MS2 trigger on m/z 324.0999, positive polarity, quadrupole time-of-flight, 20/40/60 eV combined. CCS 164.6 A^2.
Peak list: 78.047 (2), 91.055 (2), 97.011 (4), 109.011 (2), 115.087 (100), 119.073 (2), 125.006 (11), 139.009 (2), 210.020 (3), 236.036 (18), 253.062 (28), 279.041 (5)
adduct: [M+H]+
formula: C12H16F3N3O2S
rdbe: 5
groups: urea; benzene ring; trifluoromethyl
smiles: CCNC(=O)NCCN=S(=O)(c1ccccc1)C(F)(F)F
